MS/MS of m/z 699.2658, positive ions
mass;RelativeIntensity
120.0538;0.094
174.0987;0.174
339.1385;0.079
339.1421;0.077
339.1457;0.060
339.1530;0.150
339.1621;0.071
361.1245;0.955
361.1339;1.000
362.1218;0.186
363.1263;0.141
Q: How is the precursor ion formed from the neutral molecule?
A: [2M+Na]+
Q: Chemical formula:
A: C18H18N4O3
Q: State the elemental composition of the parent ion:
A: C36H36N8NaO6+
Q: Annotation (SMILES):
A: CC(C)C(NC(=O)c1ccc2c(c1)OCO2)c1nnc2ccccn12
Q: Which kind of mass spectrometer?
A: Bruker timsTOF Pro 2
Q: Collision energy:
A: 60 eV
Q: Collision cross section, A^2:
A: 261.4
